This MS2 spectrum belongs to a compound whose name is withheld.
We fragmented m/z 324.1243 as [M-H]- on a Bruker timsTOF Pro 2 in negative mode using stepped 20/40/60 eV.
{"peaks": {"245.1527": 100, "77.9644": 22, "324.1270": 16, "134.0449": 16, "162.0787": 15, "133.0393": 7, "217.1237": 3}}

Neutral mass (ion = [M-H]-): 324.1243 + 1.0073 = 325.1316 Da.
Only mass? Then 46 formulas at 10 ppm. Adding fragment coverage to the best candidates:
C12H19N7O2S -1.6 ppm, 100%
C11H23N3O6S +2.5 ppm, 96%
C9H20FN7O3S -5.1 ppm, 87%
Formula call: C12H19N7O2S | -1.6 ppm | RDBE 7
Breaking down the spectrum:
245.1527 C12H17N6-, loss of HNO2S
162.0787 C7H8N5-, loss of C5H10N2O2S
77.9644 NO2S-, loss of C12H18N6
Pieces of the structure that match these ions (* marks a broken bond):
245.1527 *N1CCC(Nc2ncnc3c2ncn3CC)CC1
162.0787 *Nc1ncnc2c1ncn2CC
77.9644 *S(N)(=O)=O
Compound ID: 4-[(9-ethyl-9H-purin-6-yl)amino]piperidine-1-sulfonamide; molecular formula C12H19N7O2S; SMILES c1nc(NC2CCN(S(N)(=O)=O)CC2)c2ncn(CC)c2n1
